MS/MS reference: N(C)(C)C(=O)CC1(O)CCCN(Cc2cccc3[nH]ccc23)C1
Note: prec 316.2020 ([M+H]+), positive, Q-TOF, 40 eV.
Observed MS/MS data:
W [<5%] | 187.145 [C9H19N2O2+] 103.054
M [5-30%] | 169.134 [C9H17N2O+] 96.081 [C6H10N+]
S [>30%] | 130.066 [C9H8N+]
